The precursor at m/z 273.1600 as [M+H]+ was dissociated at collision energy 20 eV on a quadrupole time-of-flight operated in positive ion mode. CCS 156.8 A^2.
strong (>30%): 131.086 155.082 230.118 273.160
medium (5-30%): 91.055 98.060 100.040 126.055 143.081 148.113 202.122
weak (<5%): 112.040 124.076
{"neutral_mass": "272.1525", "fragments": "230.118 C14H16NO2+, 202.122 C13H16NO+, 155.082 C7H11N2O2+, 148.113 C10H14N+, 143.081 C6H11N2O2+, 131.086 C10H11+, 126.055 C6H8NO2+, 98.060 C5H8NO+", "diagnostic_ions": "91.055 = benzyl/tropylium", "formula": "C16H20N2O2", "groups": "amide, lactam, benzene ring", "smiles": "C1C(CNC(=O)C2CC(=O)N(C)C2)C1c1ccccc1"}
